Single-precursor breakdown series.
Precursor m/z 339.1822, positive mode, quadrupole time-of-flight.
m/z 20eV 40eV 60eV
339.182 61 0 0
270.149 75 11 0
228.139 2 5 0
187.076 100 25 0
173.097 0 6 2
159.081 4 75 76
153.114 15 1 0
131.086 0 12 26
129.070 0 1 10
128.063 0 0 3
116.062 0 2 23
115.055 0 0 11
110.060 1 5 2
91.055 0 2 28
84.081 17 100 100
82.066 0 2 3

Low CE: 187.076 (C12H11O2+) most intense. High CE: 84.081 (C5H10N+) most intense.
{"adduct": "[M+H]+", "formula": "C19H22N4O2", "name": "2-(6,7-dimethyl-1-benzofuran-3-yl)-1-[3-(1H-1,2,4-triazol-1-yl)piperidin-1-yl]ethan-1-one", "smiles": "Cc1ccc2c(CC(=O)N3CCCC(n4cncn4)C3)coc2c1C"}
